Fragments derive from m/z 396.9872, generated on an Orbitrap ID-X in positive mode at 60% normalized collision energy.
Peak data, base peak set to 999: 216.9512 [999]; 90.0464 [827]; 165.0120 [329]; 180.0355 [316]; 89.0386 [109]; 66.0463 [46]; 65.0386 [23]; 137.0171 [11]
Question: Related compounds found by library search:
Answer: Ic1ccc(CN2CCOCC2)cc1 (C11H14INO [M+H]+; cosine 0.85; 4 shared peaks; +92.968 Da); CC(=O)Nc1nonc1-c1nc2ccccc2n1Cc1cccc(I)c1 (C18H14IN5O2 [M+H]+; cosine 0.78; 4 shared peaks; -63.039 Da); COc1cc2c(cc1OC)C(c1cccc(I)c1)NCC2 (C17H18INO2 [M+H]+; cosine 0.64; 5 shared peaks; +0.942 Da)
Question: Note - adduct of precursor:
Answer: [M+H]+
Question: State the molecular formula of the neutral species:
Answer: C15H13IN2OS
Question: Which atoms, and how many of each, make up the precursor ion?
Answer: C15H14IN2OS+
Question: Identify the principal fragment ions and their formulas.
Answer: 216.9512 C7H6I+, 180.0355 C8H8N2OS+, 165.0120 C7H5N2OS+, 90.0464 C7H6+, 89.0386 C7H5+
Question: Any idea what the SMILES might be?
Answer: COc1ccc2nc(SCc3cccc(I)c3)[nH]c2c1
Question: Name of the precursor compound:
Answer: 2-{[(3-IODOPHENYL)METHYL]SULFANYL}-5-METHOXY-1H-1,3-BENZODIAZOLE
